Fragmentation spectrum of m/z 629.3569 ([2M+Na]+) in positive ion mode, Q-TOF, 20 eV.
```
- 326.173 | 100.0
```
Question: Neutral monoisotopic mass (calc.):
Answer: 303.1834
Question: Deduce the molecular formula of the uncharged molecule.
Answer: C18H25NO3
